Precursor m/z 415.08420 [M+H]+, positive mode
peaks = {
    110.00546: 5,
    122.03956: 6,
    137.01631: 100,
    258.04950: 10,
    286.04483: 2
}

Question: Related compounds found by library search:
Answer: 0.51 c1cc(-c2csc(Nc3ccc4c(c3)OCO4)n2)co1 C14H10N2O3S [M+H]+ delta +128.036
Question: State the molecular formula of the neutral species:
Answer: C20H13F3N4OS
Question: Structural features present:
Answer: amide, thioether, benzene ring, pyrazole, aryl fluoride
Question: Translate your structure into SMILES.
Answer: O=C(CSc1nccn2nc(-c3ccc(F)cc3)cc12)Nc1ccc(F)cc1F
Question: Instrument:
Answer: Orbitrap ID-X
Question: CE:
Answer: NCE 60%
